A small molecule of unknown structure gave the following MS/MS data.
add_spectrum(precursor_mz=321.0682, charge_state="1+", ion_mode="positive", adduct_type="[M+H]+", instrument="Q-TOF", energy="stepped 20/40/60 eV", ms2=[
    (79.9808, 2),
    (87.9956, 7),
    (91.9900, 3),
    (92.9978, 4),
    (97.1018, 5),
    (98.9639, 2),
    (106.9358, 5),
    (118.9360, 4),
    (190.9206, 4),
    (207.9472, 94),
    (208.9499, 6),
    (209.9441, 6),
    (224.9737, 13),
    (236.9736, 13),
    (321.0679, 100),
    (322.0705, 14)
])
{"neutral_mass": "320.0598", "fragments": "236.9736 C6H6ClN2O4S+; 224.9737 C5H6ClN2O4S+; 207.9472 C5H3ClNO4S+; 118.9360 C3ClOS+; 97.1018 C7H13+", "formula": "C12H17ClN2O4S", "rdbe": "5", "smiles": "CCC1C(C)CCN1C(=O)c1cc(S(N)(=O)=O)c(Cl)o1", "name": "2-chloro-5-(2-ethyl-3-methylpyrrolidine-1-carbonyl)furan-3-sulfonamide"}
